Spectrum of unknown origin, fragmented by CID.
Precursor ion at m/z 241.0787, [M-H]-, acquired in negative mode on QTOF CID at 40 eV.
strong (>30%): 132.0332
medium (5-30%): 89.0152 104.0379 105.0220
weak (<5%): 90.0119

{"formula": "C14H11FN2O", "smiles": "O=c1c(C#N)c(C)ccn1Cc1cccc(F)c1"}
